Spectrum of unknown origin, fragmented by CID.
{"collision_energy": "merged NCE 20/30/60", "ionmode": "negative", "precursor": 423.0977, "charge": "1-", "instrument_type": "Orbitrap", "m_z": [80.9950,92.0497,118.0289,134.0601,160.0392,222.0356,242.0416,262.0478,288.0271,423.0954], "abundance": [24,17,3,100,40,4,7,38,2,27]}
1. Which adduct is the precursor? [M-H]-
2. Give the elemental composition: C20H16F4N2O4
3. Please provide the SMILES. N(C(=O)C(F)(F)C(F)(F)C(=O)Nc1ccc(C(C)=O)cc1)c1ccc(C(C)=O)cc1
4. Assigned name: N,N'-bis(4-acetylphenyl)-2,2,3,3-tetrafluorobutanediamide
